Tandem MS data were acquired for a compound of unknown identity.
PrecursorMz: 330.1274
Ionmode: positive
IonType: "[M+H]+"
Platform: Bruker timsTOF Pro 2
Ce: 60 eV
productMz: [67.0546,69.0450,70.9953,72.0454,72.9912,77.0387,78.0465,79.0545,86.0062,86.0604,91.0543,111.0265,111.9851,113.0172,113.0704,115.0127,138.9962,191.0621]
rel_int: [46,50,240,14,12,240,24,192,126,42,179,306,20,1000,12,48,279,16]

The [M+H]+ assignment implies a neutral mass of 330.1274 - 1.0073 = 329.1201 Da.
Mass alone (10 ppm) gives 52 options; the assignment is C17H19N3O2S, error +1.0 ppm, RDBE 10.
Key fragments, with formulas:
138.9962 C5H3N2OS+, loss of C12H17NO
113.0172 C4H5N2S+, loss of C13H15NO2
91.0543 C7H7+, loss of C10H13N3O2S; benzyl/tropylium
86.0062 C3H4NS+, loss of C14H16N2O2
79.0545 C6H7+, loss of C11H13N3O2S
77.0387 C6H5+, loss of C11H15N3O2S; phenyl
69.0450 C3H5N2+, loss of C14H15NO2S
Give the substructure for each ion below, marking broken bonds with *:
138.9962 *Cc1csc(NC(*)=O)n1
113.0172 *Cc1csc(N*)n1
91.0543 *Cc1ccccc1
86.0062 *c1csc(*)n1
The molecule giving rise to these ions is O=C(Nc1nc(Cc2ccccc2)cs1)NC1C=CC(CO)C1 (C17H19N3O2S).
